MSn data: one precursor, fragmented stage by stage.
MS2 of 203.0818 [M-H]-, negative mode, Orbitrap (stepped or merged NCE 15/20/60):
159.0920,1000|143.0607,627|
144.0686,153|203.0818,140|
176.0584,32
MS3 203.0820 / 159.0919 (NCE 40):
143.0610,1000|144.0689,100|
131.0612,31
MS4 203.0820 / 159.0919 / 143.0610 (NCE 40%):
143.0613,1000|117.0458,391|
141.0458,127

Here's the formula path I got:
C11H11N2O2-, minus CO2 gives C10H11N2-, minus CH4 gives C9H7N2-
1. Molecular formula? C11H12N2O2
2. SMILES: CCc1nc2ccccc2n1CC(=O)O
